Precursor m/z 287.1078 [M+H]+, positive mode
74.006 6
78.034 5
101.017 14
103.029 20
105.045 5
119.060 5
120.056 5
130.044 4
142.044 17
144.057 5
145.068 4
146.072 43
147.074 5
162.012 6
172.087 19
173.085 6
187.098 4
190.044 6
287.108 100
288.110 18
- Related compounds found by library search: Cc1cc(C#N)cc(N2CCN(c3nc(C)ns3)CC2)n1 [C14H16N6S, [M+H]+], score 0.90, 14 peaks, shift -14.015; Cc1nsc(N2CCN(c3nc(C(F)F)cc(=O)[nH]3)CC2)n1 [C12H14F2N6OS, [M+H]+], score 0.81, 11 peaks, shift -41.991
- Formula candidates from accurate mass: C17H15FO3 (0.0 ppm), C13H14N6S (+1.6 ppm), C9H19FN2O5S (+2.3 ppm), C12H18F4OS (-3.2 ppm), C10H12F2N6O2 (+5.4 ppm); 39 CHNOPSFCl formulas within 10 ppm
- Molecular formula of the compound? C13H14N6S
- Peak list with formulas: 172.087 C10H10N3+, 146.072 C8H8N3+, 142.044 C5H8N3S+, 103.029 C6H3N2+, 101.017 C3H5N2S+
- SMILES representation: Cc1nsc(N2CCN(c3ncccc3C#N)CC2)n1
- MS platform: Bruker timsTOF Pro 2
- Energy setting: 20/40/60 eV combined
- Collision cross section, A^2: 162.0
